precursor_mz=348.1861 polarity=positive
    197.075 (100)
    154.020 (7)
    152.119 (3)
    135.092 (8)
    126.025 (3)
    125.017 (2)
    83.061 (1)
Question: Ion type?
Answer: [M+H]+
Question: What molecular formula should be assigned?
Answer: C17H25N5OS
Question: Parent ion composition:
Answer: C17H26N5OS+
Question: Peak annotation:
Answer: 197.075 C9H13N2OS+, 135.092 C8H11N2+
Question: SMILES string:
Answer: Cc1nc(CC(C)C)c(NC(=O)N2CCCC2c2cnn(C)c2)s1
Question: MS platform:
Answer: Bruker timsTOF Pro 2
Question: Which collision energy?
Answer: 40 eV
